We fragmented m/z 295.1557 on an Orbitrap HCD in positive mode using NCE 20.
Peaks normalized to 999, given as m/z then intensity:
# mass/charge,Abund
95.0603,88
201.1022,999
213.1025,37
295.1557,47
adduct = [M+H]+
neutral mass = 294.1481
formula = C17H18N4O
groups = lactam, benzene ring, indole, imidazole
name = alosetron
smiles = n1(C)c2c(c3ccccc31)C(=O)N(Cc1nc[nH]c1C)CC2
